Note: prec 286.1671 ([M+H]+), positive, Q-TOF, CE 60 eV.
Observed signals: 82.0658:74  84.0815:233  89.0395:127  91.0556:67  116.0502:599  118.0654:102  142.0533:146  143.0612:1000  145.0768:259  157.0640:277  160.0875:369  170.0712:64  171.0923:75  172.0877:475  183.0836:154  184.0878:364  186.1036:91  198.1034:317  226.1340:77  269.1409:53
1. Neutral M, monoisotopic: 285.1590
2. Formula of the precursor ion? C15H20N5O+
3. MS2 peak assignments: 198.1034 C12H12N3+; 184.0878 C11H10N3+; 172.0877 C10H10N3+; 160.0875 C9H10N3+; 145.0768 C9H9N2+; 143.0612 C9H7N2+; 142.0533 C9H6N2+; 84.0815 C5H10N+
4. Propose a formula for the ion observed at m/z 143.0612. C9H7N2+
5. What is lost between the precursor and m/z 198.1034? C3H8N2O
6. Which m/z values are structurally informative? 84.0815 = tetrahydropyridinium (piperidine type)
7. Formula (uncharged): C15H19N5O
8. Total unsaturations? 9
9. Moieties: aniline nitrogen, urea, benzene ring, piperidine, pyrimidine
10. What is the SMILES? n1cnc(NC2CCCN(C(N)=O)C2)c2cccc(C)c12
